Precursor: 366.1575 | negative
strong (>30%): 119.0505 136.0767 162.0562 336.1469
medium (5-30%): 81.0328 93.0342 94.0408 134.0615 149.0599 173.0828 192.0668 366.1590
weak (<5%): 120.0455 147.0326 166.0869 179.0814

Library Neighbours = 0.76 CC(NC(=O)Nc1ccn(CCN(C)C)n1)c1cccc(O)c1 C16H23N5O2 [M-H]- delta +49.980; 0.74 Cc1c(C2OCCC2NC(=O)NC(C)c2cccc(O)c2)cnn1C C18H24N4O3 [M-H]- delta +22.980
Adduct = [M-H]-
Candidate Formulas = C19H21N5O3 (+0.9 ppm), C19H29NO2S2 (+2.2 ppm), C14H30ClN5S2 (+4.5 ppm), C11H26ClN9OS (-5.9 ppm); 57 CHNOPSFCl formulas within 10 ppm
Formula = C19H21N5O3
Fragments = 336.1469 C18H18N5O2-; 192.0668 C10H10NO3-; 162.0562 C9H8NO2-; 136.0767 C8H10NO-; 119.0505 C8H7O-
Smiles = CC(CO)(NC(=O)Nc1ccn(Cc2ccccn2)n1)c1cccc(O)c1
Instrument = Bruker timsTOF Pro 2
Collision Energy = stepped 20/40/60 eV
Ccs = 186.7
